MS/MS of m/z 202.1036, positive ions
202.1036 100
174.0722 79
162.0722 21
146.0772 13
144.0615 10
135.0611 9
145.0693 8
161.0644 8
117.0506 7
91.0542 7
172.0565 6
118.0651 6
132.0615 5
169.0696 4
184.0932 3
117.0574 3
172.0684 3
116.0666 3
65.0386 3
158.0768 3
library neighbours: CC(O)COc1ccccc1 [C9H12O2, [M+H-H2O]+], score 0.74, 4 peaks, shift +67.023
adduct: [M+H-2H2O]+
formula: C11H16BNO4
precursor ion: C11H13BNO2+
fragments: 174.0722 C9H9BNO2+; 162.0722 C8H9BNO2+; 146.0772 C8H9BNO+; 144.0615 C8H7BNO+; 135.0611 C7H8BO2+
diagnostic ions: 91.0542 = benzyl/tropylium
smiles: NCC1OB(O)c2c(OCCCO)cccc21
name: Epetraborole
instrument: Orbitrap ID-X, MSn scans merged into one pseudo-MS2
collision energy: NCE 20/40/45/60 merged
